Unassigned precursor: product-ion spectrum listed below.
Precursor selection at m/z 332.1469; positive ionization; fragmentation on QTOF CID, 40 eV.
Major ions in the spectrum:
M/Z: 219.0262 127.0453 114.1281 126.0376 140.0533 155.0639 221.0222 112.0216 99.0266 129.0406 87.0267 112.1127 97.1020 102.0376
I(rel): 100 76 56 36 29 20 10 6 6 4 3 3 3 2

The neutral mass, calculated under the [M+H]+ assumption, is 332.1469 - 1.0073 = 331.1396 Da.
Only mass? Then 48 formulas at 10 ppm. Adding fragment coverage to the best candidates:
C12H19F2N7S +1.7 ppm, 96%
C14H25N3O2S2 +2.4 ppm, 96%
C9H17F4N7O2 +4.9 ppm, 94%
C14H25N3O2S2 or C12H19F2N7S? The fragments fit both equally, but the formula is C14H25N3O2S2 (+2.4 ppm, RDBE 4).
Fragment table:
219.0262 C7H11N2O2S2+, loss of C7H15N
155.0639 C7H11N2S+, loss of C7H15NO2S
140.0533 C7H10NS+, loss of C7H16N2O2S
127.0453 C6H9NS+, loss of C8H17N2O2S
126.0376 C6H8NS+, loss of C8H18N2O2S
114.1281 C7H16N+, loss of C7H10N2O2S2
112.0216 C5H6NS+, loss of C9H20N2O2S
Proposed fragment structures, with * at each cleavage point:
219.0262 *S(=O)(=O)NCCc1ncc(CC)s1
155.0639 *NCCc1ncc(CC)s1
140.0533 *CCc1ncc(CC)s1
127.0453 *Cc1ncc(CC)s1
Taken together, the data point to CCc1cnc(CCNS(=O)(=O)N2CC(C)CC(C)C2)s1 (C14H25N3O2S2).
